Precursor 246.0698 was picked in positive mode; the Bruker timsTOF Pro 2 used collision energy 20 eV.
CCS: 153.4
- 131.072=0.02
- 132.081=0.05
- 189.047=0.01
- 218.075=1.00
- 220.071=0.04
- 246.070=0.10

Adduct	[M+H-NH3]+
Formula	C12H14N4OS
Fragments	218.075 C11H12N3S+
Smiles	CCc1ccc(-c2nnc(SCC(N)=O)[nH]2)cc1
